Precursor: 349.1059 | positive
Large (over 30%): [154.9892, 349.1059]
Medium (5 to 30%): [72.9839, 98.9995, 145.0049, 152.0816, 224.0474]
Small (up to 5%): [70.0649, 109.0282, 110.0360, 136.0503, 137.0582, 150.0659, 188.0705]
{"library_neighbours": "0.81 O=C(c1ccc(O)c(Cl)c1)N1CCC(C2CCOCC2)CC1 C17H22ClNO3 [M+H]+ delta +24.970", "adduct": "[M+H]+", "formula": "C16H17ClN4O3", "precursor_ion": "C16H18ClN4O3+", "smiles": "COc1cc(N2CCN(C(=O)c3cc(O)ccc3Cl)CC2)ncn1", "instrument": "Orbitrap ID-X, MSn scans merged into one pseudo-MS2", "collision_energy": "NCE 15/20/40/45/60 merged"}
